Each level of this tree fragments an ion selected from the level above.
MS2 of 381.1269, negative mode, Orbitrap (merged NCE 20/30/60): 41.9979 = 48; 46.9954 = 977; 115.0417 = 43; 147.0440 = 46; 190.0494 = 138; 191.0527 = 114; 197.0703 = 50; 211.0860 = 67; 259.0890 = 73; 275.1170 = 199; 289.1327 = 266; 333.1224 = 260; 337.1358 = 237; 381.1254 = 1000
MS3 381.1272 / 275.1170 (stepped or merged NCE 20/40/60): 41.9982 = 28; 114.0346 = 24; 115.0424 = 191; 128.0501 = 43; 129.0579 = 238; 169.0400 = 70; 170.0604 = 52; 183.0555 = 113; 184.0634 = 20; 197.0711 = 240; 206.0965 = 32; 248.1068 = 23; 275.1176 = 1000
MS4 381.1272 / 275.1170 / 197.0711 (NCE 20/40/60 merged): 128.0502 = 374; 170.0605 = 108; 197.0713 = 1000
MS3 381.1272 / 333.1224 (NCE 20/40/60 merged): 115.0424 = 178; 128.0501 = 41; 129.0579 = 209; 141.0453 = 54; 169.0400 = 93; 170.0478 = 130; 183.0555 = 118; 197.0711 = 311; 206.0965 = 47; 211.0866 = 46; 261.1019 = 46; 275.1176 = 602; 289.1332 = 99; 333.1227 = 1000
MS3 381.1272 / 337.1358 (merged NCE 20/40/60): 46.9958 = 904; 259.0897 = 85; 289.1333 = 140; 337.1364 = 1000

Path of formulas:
C21H21N2O3S-, minus C3H6O2S gives C18H15N2O-, minus C6H6 gives C12H9N2O-
C21H21N2O3S-, minus CH4S gives C20H17N2O3-
C21H21N2O3S-, minus CO2 gives C20H21N2OS-
{"adduct": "[M-H]-", "formula": "C21H22N2O3S", "smiles": "CSCCC(NC(=O)c1ccc2ccn(Cc3ccccc3)c2c1)C(=O)O"}
